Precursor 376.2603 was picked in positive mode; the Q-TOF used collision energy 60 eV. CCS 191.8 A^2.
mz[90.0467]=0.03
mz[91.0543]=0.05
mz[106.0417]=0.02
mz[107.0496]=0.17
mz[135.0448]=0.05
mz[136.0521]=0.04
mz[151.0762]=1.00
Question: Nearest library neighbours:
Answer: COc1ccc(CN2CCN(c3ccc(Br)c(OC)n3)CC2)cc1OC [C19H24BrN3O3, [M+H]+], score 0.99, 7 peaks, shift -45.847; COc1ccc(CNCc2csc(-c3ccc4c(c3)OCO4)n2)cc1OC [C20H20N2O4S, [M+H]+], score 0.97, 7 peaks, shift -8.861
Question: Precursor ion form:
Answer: [M+H]+
Question: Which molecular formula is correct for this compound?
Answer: C21H33N3O3
Question: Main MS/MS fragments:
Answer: 151.0762 C9H11O2+; 135.0448 C8H7O2+; 107.0496 C7H7O+; 91.0543 C7H7+
Question: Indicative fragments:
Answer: 107.0496 = hydroxybenzyl, 91.0543 = benzyl/tropylium
Question: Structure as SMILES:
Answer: COc1ccc(CNC(=O)CN2CCC(N3CCCCC3)CC2)cc1OC
